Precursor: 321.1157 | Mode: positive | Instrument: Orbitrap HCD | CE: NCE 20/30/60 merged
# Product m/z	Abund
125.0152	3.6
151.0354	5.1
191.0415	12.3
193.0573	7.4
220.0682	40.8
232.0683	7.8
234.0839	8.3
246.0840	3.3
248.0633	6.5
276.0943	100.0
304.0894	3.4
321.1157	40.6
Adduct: [M+H]+. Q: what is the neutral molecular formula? C15H14F2N4O2. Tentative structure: NC(=O)C1CN(c2ccc(-c3c(F)cccc3F)nn2)CCO1.
